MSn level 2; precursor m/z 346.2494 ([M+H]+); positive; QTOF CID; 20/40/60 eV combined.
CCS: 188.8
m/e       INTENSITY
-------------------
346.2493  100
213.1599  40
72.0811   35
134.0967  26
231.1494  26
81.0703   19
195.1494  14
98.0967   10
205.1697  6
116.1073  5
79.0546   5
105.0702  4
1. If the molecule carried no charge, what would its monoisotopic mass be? 345.2416
2. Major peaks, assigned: 231.1494 C14H19N2O+; 213.1599 C11H21N2O2+; 134.0967 C9H12N+; 81.0703 C6H9+; 72.0811 C4H10N+
3. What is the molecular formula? C20H31N3O2
4. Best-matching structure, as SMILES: CC(C)(CNC(=O)NCC1CCC(O)C1)N1CCc2ccccc2C1
